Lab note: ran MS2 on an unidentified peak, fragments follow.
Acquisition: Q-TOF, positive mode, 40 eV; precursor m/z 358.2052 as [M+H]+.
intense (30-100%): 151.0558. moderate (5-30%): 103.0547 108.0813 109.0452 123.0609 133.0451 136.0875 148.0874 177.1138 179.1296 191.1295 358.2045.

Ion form [M+H]+; neutral M computed as 358.2052 - 1.0073 = 357.1979.
Elemental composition C19H24FN5O (+4.0 ppm, RDBE 10), picked from 37 formulas within 10 ppm.
Can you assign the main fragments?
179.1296 C9H15N4+, loss of C10H10FNO
151.0558 C9H8FO+, loss of C10H17N5
148.0874 C8H10N3+, loss of C11H15FN2O
136.0875 C7H10N3+, loss of C12H15FN2O
133.0451 C9H6F+, loss of C10H19N5O
123.0609 C8H8F+, loss of C11H17N5O
109.0452 C7H6F+, loss of C12H19N5O; fluorobenzyl
108.0813 C7H10N+, loss of C12H15FN4O
103.0547 C8H7+, loss of C11H18FN5O
Substructure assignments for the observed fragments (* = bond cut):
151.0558 *C(=O)c1cc(F)ccc1CC
123.0609 *c1cc(F)ccc1CC
109.0452 *Cc1ccc(F)cc1*
103.0547 *c1ccc(CC)c(*)c1
Which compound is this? 2-(2-ethyl-5-fluorobenzoyl)-6-methyl-8-(5-methyl-4H-1,2,4-triazol-3-yl)-2,6-diazaspiro[3.4]octane, C19H24FN5O, SMILES CCc1ccc(F)cc1C(=O)N1CC2(CN(C)CC2c2nnc(C)[nH]2)C1.
